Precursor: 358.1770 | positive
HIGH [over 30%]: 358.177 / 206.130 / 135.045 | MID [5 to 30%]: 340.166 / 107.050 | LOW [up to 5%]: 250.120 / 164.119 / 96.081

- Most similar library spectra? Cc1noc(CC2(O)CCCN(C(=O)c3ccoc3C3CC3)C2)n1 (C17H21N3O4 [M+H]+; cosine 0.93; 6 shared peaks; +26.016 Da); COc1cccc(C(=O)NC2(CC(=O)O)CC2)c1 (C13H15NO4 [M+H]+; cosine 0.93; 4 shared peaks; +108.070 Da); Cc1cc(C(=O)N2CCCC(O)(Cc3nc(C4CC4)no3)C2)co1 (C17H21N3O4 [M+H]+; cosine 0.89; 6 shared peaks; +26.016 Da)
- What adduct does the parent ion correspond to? [M+H]+
- Predicted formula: C19H23N3O4
- The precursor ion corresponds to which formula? C19H24N3O4+
- Structure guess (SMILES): o1nc(C2CC2)nc1CC1(O)CCCN(C(=O)c2ccoc2C2CC2)C1
- MS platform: Bruker timsTOF Pro 2
- Collision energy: 20 eV
- Collision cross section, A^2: 184.0
